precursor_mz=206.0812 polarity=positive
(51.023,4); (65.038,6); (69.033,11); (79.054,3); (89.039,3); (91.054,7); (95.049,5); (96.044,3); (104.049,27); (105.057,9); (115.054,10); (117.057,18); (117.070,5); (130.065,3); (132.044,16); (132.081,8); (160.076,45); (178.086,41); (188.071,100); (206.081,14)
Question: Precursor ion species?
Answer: [M+H]+
Question: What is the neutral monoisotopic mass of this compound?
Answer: 205.0739
Question: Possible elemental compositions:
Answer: C11H11NO3 (+0.1 ppm), C9H13F2NS (+1.2 ppm), C6H12ClN5O (+4.3 ppm)
Question: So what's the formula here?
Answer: C11H11NO3
Question: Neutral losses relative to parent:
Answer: H2O (water) to 188.071; CO (carbon monoxide) to 178.086; CH2O2 (formic acid (or H2O + CO)) to 160.076
Question: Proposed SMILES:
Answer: O=C(O)c1cccc(N2CCCC2=O)c1
Question: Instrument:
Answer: Orbitrap ID-X, MSn scans merged into one pseudo-MS2
Question: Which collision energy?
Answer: stepped or merged NCE 20/30/40/60
